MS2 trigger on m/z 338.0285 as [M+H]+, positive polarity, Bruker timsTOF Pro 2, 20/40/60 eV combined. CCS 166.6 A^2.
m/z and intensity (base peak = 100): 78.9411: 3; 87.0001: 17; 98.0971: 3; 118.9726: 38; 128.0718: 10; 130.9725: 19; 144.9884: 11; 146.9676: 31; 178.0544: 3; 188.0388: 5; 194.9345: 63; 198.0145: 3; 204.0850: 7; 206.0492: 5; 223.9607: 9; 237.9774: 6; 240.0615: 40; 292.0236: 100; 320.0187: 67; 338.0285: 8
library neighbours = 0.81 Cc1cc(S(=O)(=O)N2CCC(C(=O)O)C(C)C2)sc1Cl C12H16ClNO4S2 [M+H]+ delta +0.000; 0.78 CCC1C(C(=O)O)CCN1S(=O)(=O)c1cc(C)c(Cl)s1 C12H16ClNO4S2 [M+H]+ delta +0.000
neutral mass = 337.0209
candidate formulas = C12H16ClNO4S2 (+0.9 ppm), C9H12Cl2F3N3O3 (+1.3 ppm), C15H7ClF3N3O (-5.2 ppm), C9H11F4NO6S (-9.2 ppm); 101 CHNOPSFCl formulas within 10 ppm
formula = C12H16ClNO4S2
precursor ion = C12H17ClNO4S2+
smiles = Cc1cc(S(=O)(=O)N2CC(C(=O)O)CCC2C)sc1Cl
